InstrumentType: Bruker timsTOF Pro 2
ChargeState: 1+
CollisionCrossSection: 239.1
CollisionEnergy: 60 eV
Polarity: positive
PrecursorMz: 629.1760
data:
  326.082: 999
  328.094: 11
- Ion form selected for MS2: [2M+Na]+
- What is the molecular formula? C16H17NO3S
- Rings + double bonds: 9
